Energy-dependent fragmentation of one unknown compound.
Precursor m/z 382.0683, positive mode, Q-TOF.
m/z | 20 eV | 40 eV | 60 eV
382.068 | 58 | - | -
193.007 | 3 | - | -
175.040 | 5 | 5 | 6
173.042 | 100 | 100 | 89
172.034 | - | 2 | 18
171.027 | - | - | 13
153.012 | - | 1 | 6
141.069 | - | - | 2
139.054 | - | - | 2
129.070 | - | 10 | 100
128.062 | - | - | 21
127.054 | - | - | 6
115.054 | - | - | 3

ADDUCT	[M+H]+
FORMULA	C19H15N3O2S2
SMILES	O=C(Cn1cnc2ccsc2c1=O)NC(c1ccccc1)c1cccs1
